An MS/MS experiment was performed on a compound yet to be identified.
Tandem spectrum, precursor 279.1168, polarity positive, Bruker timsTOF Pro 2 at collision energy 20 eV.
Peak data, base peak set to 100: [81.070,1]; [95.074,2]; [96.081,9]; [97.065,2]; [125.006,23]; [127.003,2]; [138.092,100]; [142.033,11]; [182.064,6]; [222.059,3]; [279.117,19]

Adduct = [M+H]+
Fragments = 142.033 C6H8NOS+; 138.092 C8H12NO+; 125.006 C6H5OS+
Formula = C14H18N2O2S
Smiles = CCC(NC(=O)c1ccc(C)s1)c1c(C)noc1C
